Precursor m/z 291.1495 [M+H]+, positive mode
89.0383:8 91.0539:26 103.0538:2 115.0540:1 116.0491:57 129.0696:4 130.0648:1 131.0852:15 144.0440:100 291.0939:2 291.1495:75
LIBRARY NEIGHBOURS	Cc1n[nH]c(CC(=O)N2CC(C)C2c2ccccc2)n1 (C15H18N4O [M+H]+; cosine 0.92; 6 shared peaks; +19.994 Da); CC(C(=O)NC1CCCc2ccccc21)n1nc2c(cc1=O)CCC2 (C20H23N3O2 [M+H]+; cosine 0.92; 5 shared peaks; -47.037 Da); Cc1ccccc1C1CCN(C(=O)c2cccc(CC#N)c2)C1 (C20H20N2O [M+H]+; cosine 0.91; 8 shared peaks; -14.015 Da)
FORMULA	C19H18N2O
RDBE	12
GROUPS	amide; nitrile; benzene ring; pyrrolidine
SMILES	Cc1c(C#N)cccc1C(=O)N1CCC(c2ccccc2)C1
INSTRUMENT	Orbitrap ID-X
COLLISION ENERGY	NCE 20/45/60 merged
